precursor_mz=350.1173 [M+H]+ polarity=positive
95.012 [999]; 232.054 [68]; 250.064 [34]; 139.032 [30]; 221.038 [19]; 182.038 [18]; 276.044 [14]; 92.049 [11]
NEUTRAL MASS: 349.1096
CANDIDATE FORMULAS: C16H19N3O4S (+1.1 ppm), C14H21F2N3OS2 (+1.8 ppm), C13H17F6NO3 (-3.5 ppm); 45 CHNOPSFCl formulas within 5 ppm
FORMULA: C16H19N3O4S
FRAGMENTS: 250.064 C11H12N3O2S+; 232.054 C11H10N3OS+; 139.032 C6H7N2S+; 95.012 C5H3O2+
SMILES: CC(C)(C)OC(=O)N1CCc2nc(NC(=O)c3ccoc3)sc2C1
INSTRUMENT: Orbitrap ID-X
COLLISION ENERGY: 60% (normalized)
